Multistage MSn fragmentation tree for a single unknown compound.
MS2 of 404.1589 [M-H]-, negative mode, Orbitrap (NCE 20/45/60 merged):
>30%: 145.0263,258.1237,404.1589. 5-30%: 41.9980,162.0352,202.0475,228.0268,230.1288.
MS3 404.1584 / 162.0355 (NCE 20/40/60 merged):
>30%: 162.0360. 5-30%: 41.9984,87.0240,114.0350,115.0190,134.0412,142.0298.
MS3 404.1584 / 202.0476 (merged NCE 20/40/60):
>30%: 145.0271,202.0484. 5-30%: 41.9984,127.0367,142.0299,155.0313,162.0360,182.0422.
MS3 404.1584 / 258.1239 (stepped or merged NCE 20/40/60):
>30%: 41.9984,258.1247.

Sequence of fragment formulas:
C21H21F3N3O2-, minus C7H5F3 gives C14H16N3O2-
Formula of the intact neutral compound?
C21H22F3N3O2
Translate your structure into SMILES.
C1CC(NC(=O)CNC(=O)c2cccc(C(F)(F)F)c2)CN1Cc1ccccc1
